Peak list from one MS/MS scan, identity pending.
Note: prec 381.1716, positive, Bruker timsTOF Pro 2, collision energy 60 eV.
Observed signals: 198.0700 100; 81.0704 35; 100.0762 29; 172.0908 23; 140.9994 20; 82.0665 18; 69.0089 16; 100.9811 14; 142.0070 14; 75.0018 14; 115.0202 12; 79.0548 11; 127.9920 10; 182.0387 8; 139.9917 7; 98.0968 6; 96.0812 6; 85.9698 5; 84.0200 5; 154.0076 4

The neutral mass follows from [M+H]+ as 381.1716 - 1.0073 = 380.1643 Da.
Got 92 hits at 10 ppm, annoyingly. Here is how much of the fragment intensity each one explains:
C13H25FN6O4S +0.3 ppm, 100%
C14H29N4O4PS -1.0 ppm, 100%
C15H29ClN4O3S -1.5 ppm, 95%
C16H24N6O3S +3.3 ppm, 100%
Tie-break: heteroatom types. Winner C16H24N6O3S (+3.3 ppm, RDBE 8); runner-up C13H25FN6O4S needs more element kinds.
Fragment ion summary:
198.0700 C8H12N3OS+, loss of C8H13N3O2
172.0908 C7H14N3S+, loss of C9H11N3O3
100.0762 C5H10NO+, loss of C11H15N5O2S
82.0665 C5H8N+, loss of C11H17N5O3S
69.0089 C2HN2O+, loss of C14H24N4O2S
Proposed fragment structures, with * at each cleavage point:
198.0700 *C(=O)Nc1nnc(CCC(C)C)s1
172.0908 *Nc1nnc(CCC(C)C)s1
100.0762 *NC1(*)CCOCC1
69.0089 *c1noc(*)n1
What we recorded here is 1-[4-(3-methyl-1,2,4-oxadiazol-5-yl)oxan-4-yl]-3-[5-(3-methylbutyl)-1,3,4-thiadiazol-2-yl]urea, with formula C16H24N6O3S and SMILES Cc1noc(C2(NC(=O)Nc3nnc(CCC(C)C)s3)CCOCC2)n1.
